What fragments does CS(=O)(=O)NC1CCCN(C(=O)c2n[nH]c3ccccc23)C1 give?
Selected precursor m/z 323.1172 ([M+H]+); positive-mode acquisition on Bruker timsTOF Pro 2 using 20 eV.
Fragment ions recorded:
[84.081,7] C5H10N+; [145.040,54] C8H5N2O+; [174.067,2] C9H8N3O+; [179.086,89]; [181.083,7]; [228.114,17] C13H14N3O+; [323.117,100] C14H19N4O3S+
